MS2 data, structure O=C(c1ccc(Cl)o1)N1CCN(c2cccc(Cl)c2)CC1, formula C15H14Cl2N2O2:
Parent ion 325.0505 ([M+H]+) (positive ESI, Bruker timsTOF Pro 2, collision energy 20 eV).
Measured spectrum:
325.0509 / 1.000 <C15H15Cl2N2O2+>
282.0088 / 0.487 <C13H10Cl2NO2+>
198.0323 / 0.253 <C9H9ClNO2+>
172.0165 / 0.342 <C7H7ClNO2+>
128.9743 / 0.456 <C5H2ClO2+>
CCS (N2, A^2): 176.9
